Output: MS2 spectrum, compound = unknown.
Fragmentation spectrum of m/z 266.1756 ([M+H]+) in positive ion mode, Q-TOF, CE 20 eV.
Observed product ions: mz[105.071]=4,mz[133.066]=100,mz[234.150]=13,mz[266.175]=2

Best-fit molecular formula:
C15H23NO3
Structure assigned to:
N,N-bis(2-methoxyethyl)-2,3-dimethylbenzamide
Proposed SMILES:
Cc1cccc(C(=O)N(CCOC)CCOC)c1C
